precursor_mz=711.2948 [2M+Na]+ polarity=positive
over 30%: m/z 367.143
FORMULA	C19H21FN2O3
FRAGMENTS	367.143 C19H21FN2NaO3+
INSTRUMENT	Bruker timsTOF Pro 2
COLLISION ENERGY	20 eV
CCS	267.6
